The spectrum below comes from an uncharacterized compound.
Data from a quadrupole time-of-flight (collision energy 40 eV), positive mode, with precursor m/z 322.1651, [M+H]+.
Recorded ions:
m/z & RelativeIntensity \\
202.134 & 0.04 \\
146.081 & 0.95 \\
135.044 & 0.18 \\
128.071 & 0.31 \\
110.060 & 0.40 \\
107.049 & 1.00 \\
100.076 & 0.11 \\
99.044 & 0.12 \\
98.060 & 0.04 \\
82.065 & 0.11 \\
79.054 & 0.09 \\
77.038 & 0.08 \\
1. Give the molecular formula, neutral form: C17H23NO5
2. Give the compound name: 4-hydroxy-1-{2-[2-(propan-2-yloxy)phenyl]acetyl}piperidine-4-carboxylic acid
3. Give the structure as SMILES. CC(C)Oc1ccccc1CC(=O)N1CCC(O)(C(=O)O)CC1
